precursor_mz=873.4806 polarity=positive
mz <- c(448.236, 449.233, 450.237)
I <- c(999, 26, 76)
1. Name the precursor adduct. [2M+Na]+
2. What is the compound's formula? C20H35N5O3S
3. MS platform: Bruker timsTOF Pro 2
4. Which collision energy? 40 eV
5. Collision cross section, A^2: 284.0
